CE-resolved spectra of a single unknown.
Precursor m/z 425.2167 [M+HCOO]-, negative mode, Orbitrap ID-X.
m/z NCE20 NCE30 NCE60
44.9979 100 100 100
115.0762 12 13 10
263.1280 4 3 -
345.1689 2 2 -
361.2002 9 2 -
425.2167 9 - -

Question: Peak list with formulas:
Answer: 115.0762 C6H11O2-, 44.9979 CHO2-
Question: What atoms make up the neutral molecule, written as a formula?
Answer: C21H32O6
Question: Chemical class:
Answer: Organoheterocyclic compounds / Naphthofurans
Question: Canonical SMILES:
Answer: CCCCCC(=O)OC1C=C2C(=O)OCC2(O)C2(C)CCC(O)C(C)(C)C12
